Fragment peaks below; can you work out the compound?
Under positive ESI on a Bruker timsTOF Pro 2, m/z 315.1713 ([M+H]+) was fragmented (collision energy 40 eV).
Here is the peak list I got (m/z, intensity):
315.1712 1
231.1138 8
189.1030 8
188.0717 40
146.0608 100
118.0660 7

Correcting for [M+H]+, the parent compound comes out at 315.1713 - 1.0073 = 314.1640 Da.
Filtering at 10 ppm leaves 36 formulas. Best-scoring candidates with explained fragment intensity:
C11H22N8OS +0.9 ppm, 100%
C18H22N2O3 +3.1 ppm, 100%
C8H20F2N8O3 +4.4 ppm, 96%
C12H23N6O2P +6.4 ppm, 75%
Tie-break: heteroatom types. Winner C18H22N2O3 (+3.1 ppm, RDBE 9); runner-up C11H22N8OS needs more element kinds.
Explained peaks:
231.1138 C13H15N2O2+, loss of C5H8O
189.1030 C11H13N2O+, loss of C7H10O2
188.0717 C11H10NO2+, loss of C7H13NO
146.0608 C9H8NO+, loss of C9H15NO2
118.0660 C8H8N+, loss of C10H15NO3
Matched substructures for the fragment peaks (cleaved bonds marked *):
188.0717 *C(=O)c1ccc2c(c1)CCN2C(C)=O
118.0660 *c1ccc2c(c1)CCN2*
Everything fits 1-[5-(3-cyclopropylmorpholine-4-carbonyl)-2,3-dihydro-1H-indol-1-yl]ethan-1-one, C18H22N2O3, SMILES CC(=O)N1CCc2cc(C(=O)N3CCOCC3C3CC3)ccc21.
